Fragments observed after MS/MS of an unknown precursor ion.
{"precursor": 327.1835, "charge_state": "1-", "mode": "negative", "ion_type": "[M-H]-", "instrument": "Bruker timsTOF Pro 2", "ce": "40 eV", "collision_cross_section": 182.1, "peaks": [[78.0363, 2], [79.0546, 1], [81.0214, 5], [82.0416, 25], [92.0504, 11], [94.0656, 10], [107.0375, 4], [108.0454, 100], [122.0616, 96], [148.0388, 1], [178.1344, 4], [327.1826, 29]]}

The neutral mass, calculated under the [M-H]- assumption, is 327.1835 + 1.0073 = 328.1908 Da.
Against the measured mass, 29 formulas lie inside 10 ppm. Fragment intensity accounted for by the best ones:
C11H24N10S +0.5 ppm, 100%
C18H24N4O2 +2.6 ppm, 100%
C13H25ClN8 +5.2 ppm, 100%
While C18H24N4O2 and C11H24N10S explain an equal share of the peaks, the assignment goes to C18H24N4O2 (+2.6 ppm, RDBE 9).
Annotated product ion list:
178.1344 C10H16N3-, loss of C8H7NO2
122.0616 C7H8NO-, loss of C11H15N3O
108.0454 C6H6NO-, loss of C12H17N3O
94.0656 C6H8N-, loss of C12H15N3O2
92.0504 C6H6N-, loss of C12H17N3O2
82.0416 C3H4N3-, loss of C15H19NO2
Annotated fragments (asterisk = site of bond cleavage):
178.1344 *Nc1ccnn1CC1CCCCC1
122.0616 *Cn1cccc(C)c1=O
108.0454 *n1cccc(C)c1=O
82.0416 *Nc1ccnn1*
The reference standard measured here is N-[1-(cyclohexylmethyl)-1H-pyrazol-5-yl]-2-(3-methyl-2-oxo-1,2-dihydropyridin-1-yl)acetamide, C18H24N4O2, Cc1cccn(CC(=O)Nc2ccnn2CC2CCCCC2)c1=O.
